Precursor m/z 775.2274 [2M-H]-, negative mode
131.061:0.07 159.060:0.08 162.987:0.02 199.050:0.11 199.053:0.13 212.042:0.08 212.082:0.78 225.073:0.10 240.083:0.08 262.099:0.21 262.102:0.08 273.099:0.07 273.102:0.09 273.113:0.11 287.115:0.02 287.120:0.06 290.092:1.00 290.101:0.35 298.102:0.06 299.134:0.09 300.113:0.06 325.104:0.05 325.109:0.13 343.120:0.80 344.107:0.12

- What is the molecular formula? C21H16N4O4
- What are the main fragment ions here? 343.120 C20H15N4O2-, 325.109 C20H13N4O-, 290.092 C17H12N3O2-, 262.099 C16H12N3O-, 212.082 C12H10N3O-
- Molecular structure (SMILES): OC(=O)C12CCC(=O)N1c1c(C)cccc1-c1nc(=O)c(-c3ccccc3)nn12
- Instrument: Bruker timsTOF Pro 2
- Collision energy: 60 eV
- Collision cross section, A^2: 273.9
